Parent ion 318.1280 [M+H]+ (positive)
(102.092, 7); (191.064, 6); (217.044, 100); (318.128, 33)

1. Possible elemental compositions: C10H25Cl2N5S (-0.2 ppm), C14H13F2N7 (+2.1 ppm), C13H17F6NO (-2.2 ppm), C16H19N3O2S (+2.9 ppm), C13H15N7O3 (-9.2 ppm); 50 CHNOPSFCl formulas within 10 ppm
2. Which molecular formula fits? C16H19N3O2S
3. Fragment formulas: 217.044 C11H9N2OS+, 191.064 C10H11N2S+, 102.092 C5H12NO+
4. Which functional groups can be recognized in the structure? alcohol, urea, pyridine, thiophene
5. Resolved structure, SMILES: C(=O)(Nc1cccnc1-c1csc(C)c1)N(CCO)C1CC1
6. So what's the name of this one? 3-cyclopropyl-3-(2-hydroxyethyl)-1-[2-(5-methylthiophen-3-yl)pyridin-3-yl]urea
7. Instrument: Bruker timsTOF Pro 2
8. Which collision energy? 20 eV
9. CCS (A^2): 174.0
